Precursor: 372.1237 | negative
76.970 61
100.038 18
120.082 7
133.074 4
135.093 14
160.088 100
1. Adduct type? [M+HCOO]-
2. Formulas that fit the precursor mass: C14H21N3O4S (+0.7 ppm), C7H18F5N7S (-2.9 ppm), C16H19F2NO4 (-8.3 ppm); 50 CHNOPSFCl formulas within 10 ppm
3. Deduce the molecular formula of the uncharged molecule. C14H21N3O4S
4. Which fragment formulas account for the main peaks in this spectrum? 160.088 C9H10N3-, 135.093 C8H11N2-, 120.082 C8H10N-, 76.970 CHO2S-
5. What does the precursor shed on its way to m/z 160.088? C6H12O6S
6. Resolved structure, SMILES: CN(c1cccc(CNC(=O)NC2(C)COC2)c1)S(C)(=O)=O
7. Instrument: Bruker timsTOF Pro 2
8. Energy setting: 60 eV
9. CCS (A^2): 195.2
